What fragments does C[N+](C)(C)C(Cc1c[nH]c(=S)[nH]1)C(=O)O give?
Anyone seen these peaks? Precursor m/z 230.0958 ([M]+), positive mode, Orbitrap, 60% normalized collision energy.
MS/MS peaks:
41.0384: 8 [C3H5+]
42.0337: 10 [C2H4N+]
44.0493: 6 [C2H6N+]
56.0493: 5 [C3H6N+]
58.0648: 6 [C3H8N+]
58.9948: 7
59.9901: 5
60.0805: 63 [C3H10N+]
67.0414: 33 [C4H5N+]
68.0492: 70 [C4H6N+]
69.0570: 100 [C4H7N+]
83.0601: 11
86.0056: 8
94.0522: 12
100.0212: 38
127.0322: 92 [C5H7N2S+]
